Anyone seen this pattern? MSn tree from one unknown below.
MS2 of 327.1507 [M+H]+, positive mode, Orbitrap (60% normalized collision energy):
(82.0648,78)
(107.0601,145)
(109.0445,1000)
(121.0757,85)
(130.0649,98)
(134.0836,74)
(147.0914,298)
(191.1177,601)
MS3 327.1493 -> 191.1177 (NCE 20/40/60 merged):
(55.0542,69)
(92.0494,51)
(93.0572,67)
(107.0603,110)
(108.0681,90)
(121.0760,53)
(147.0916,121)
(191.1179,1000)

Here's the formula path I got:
C19H20FN2O2+ -(C8H5FO)-> C11H15N2O+
formula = C19H19FN2O2
smiles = O=C(Cc1ccc(F)cc1)Nc1ccc(N2CCCCC2=O)cc1
